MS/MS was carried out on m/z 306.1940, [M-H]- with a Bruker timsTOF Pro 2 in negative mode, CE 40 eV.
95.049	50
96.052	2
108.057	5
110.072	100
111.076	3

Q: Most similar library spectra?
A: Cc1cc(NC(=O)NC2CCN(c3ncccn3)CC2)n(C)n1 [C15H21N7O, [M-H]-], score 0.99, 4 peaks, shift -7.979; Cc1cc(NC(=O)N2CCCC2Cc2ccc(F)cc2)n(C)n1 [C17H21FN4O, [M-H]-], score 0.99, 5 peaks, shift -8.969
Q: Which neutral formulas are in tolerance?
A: C15H25N5O2 (+1.5 ppm), C14H30ClN3O2 (-4.5 ppm), C14H29NO6 (+5.8 ppm), C13H24F3N5 (+9.4 ppm); 9 CHNOPSFCl formulas within 10 ppm
Q: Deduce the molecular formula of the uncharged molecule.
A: C15H25N5O2
Q: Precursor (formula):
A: C15H24N5O2-
Q: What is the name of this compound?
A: 3-(1,3-dimethyl-1H-pyrazol-5-yl)-1-[(2S)-3-methyl-1-oxo-1-(pyrrolidin-1-yl)butan-2-yl]urea
Q: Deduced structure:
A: Cc1cc(NC(=O)NC(C(=O)N2CCCC2)C(C)C)n(C)n1
